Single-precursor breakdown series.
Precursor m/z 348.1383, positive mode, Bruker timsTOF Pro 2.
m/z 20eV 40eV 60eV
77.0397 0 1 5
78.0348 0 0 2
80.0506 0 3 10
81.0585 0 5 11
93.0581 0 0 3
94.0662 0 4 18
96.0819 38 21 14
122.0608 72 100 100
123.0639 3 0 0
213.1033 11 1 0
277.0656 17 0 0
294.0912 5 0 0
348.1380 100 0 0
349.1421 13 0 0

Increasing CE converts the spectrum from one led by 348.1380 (C17H22N3O3S+) to one led by 122.0608 (C7H8NO+).
Adduct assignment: [M+H]+. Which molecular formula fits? C17H21N3O3S. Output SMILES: c1cc(NC(=O)c2ccc(C)n2C)ccc1S(=O)(=O)NCC1CC1.
